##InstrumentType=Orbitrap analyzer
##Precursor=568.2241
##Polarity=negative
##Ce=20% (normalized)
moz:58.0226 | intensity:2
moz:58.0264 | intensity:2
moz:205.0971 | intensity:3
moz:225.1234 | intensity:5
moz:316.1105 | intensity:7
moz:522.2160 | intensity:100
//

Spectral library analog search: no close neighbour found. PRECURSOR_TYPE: [M+HCOO]-. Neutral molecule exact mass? 523.2253. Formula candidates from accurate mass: C27H33N5O4S (+1.1 ppm), C15H36F2N9O5PS (-1.3 ppm), C24H40ClF2N3OS2 (-2.0 ppm), C25H35FN3O6P (+2.2 ppm), C22H40Cl2N5O3P (+2.5 ppm); 148 CHNOPSFCl formulas within 5 ppm. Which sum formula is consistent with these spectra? C27H33N5O4S. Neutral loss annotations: CH2O2 (formic acid from the adduct) to 522.2160. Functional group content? amide; alcohol; nitrile; benzene ring; pyrrolidine; thiazole. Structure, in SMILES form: Cc1ncsc1-c1ccc(CNC(=O)C2CC(O)CN2C(=O)C(NC(=O)C2(C#N)CC2)C(C)(C)C)cc1.
